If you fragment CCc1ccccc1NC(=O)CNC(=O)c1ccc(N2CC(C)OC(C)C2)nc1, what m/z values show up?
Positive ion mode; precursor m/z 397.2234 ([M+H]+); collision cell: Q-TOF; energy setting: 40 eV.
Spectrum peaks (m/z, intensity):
strong (>30%): 161.0715 [C9H9N2O+] 190.0980 [C10H12N3O+] 219.1135 [C12H15N2O2+] 230.1293 [C13H16N3O+] 248.1398 [C13H18N3O2+]
medium (5-30%): 134.0601 [C8H8NO+] 201.1026 [C12H13N2O+]
weak (<5%): 133.0759 [C8H9N2+] 147.0918 [C9H11N2+]
CCS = 216.4
